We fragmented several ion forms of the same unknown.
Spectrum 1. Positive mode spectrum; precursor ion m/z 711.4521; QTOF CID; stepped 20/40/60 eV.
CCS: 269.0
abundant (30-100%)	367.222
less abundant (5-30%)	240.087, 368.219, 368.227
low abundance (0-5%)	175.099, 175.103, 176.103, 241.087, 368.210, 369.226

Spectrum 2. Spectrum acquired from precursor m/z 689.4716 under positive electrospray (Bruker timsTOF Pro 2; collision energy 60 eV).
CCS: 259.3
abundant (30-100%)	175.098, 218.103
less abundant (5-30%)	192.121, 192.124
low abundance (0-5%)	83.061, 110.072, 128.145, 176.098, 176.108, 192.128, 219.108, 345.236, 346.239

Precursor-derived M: 344.2314 from 711.4521 as [2M+Na]+, 344.2322 from 689.4716 as [2M+H]+.
1. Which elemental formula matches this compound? C18H28N6O
2. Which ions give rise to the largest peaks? from the [2M+Na]+ precursor, 367.222 C18H28N6NaO+; 240.087 C10H11N5NaO+
3. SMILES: Cn1ccnc1C(NC(=O)NC1(C)C(C)(C)C1(C)C)c1nccn1C
